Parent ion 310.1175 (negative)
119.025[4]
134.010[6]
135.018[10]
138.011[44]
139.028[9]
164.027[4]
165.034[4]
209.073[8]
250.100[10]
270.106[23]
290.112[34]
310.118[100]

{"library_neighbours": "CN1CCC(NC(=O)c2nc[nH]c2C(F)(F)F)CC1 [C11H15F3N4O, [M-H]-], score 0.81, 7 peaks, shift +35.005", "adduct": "[M-H]-", "candidate_formulas": "C15H16F3N3O (+0.7 ppm), C17H20ClF2N (-1.5 ppm), C12H26ClN3S2 (-2.9 ppm), C13H24ClFNO2P (+9.8 ppm); 36 CHNOPSFCl formulas within 10 ppm", "formula": "C15H16F3N3O", "fragments": "290.112 C15H14F2N3O-; 270.106 C15H13FN3O-; 250.100 C15H12N3O-; 138.011 C5HFN3O-; 135.018 C4H2F3N2-", "groups": "amide, benzene ring, imidazole, trifluoromethyl", "smiles": "Cc1ccccc1CC(C)NC(=O)c1nc[nH]c1C(F)(F)F", "instrument": "Bruker timsTOF Pro 2", "collision_energy": "20/40/60 eV combined", "ccs": "171.7"}
